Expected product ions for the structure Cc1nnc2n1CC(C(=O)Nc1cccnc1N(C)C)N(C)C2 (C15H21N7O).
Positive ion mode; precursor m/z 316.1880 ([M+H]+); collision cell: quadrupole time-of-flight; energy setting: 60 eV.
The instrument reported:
Dominant (30-100%): [120.0564 [C6H6N3+], 134.0718 [C7H8N3+], 93.0453 [C5H5N2+], 121.0401 [C6H5N2O+], 123.0798, 110.0719 [C5H8N3+], 149.0589, 94.0531 [C5H6N2+]]
CCS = 167.2
